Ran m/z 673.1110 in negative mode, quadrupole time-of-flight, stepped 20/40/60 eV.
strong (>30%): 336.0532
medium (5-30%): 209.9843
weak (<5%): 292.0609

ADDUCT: [2M-H]-
NEUTRAL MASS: 337.0596
FORMULA: C13H14F3NO4S
SMILES: O=C(O)C1CCC(NS(=O)(=O)c2cc(F)c(F)c(F)c2)CC1
NAME: 4-(3,4,5-trifluorobenzenesulfonamido)cyclohexane-1-carboxylic acid
